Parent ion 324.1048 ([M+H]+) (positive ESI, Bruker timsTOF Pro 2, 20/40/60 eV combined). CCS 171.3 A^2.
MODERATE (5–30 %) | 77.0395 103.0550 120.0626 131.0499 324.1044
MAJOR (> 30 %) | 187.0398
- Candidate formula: C16H15F2NO4
- Deduced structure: C1(CO)CC(F)(F)CN1C(=O)c1ccc(Oc2ccccc2)o1
